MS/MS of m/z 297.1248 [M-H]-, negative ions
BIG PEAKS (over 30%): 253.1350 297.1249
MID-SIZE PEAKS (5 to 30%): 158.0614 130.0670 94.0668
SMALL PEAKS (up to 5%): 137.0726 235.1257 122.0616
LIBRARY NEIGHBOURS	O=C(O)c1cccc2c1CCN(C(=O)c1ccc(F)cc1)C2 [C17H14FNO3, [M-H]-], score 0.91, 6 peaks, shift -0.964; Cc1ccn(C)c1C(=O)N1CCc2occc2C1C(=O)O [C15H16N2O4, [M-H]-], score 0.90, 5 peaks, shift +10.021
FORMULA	C17H18N2O3
PRECURSOR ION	C17H17N2O3-
FRAGMENTS	253.1350 C16H17N2O-, 158.0614 C10H8NO-, 130.0670 C9H8N-
GROUPS	carboxylic acid; amide; benzene ring
SMILES	Cc1ccc(C(=O)N2Cc3ccccc3CC2C(=O)O)n1C
INSTRUMENT	Bruker timsTOF Pro 2
COLLISION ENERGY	20 eV
CCS	174.3
